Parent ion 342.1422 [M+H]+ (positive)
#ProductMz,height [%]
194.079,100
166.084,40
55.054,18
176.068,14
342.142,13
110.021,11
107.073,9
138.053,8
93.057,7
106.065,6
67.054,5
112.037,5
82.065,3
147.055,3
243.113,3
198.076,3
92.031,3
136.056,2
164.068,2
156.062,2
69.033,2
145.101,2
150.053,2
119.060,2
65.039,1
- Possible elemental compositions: C16H18F3N3O2 (-0.6 ppm), C8H20ClF4N7O (-1.4 ppm), C12H25FN3O3PS (+3.2 ppm), C12H20N7O3P (-4.7 ppm); 30 CHNOPSFCl formulas within 5 ppm
- Anyone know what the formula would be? C16H18F3N3O2
- Formula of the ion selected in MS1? C16H19F3N3O2+
- Assign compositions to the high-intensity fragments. 194.079 C8H11F3NO+; 176.068 C8H9F3N+; 166.084 C7H11F3N+; 138.053 C5H7F3N+; 110.021 C3H3F3N+; 107.073 C7H9N+; 93.057 C6H7N+; 55.054 C4H7+
- Functional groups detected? amide, lactam, tertiary amine, benzene ring, piperidine, trifluoromethyl
- Molecular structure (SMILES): O=C1CN(C(=O)C2CCN(CC(F)(F)F)CC2)c2ccccc2N1
- Instrument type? Orbitrap ID-X, MSn scans merged into one pseudo-MS2
- CE: NCE 20/30/40/60 merged
